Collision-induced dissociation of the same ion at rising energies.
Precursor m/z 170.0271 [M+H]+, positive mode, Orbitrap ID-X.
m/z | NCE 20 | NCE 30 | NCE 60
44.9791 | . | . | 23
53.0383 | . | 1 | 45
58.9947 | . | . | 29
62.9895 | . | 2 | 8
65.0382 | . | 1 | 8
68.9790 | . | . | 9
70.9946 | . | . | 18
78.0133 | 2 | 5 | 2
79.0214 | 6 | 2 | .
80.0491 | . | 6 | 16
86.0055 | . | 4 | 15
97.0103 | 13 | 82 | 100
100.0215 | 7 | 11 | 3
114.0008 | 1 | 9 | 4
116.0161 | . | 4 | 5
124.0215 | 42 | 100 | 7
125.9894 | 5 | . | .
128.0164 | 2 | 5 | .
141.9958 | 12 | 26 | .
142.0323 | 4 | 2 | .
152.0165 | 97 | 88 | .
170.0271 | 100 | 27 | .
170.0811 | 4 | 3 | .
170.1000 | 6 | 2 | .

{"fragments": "152.0165 C7H6NOS+, 141.9958 C5H4NO2S+, 124.0215 C6H6NS+, 100.0215 C4H6NS+, 86.0055 C3H4NS+", "formula": "C7H7NO2S", "smiles": "O=C(O)c1scnc1C1CC1"}
